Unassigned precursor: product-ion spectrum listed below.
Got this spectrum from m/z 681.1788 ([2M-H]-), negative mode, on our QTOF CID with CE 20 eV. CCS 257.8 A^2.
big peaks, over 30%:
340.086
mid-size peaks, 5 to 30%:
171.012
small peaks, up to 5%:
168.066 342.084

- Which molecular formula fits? C15H19NO6S
- SMILES: C(=O)(O)C1CCN(C(=O)CCOc2ccc(S(C)(=O)=O)cc2)C1
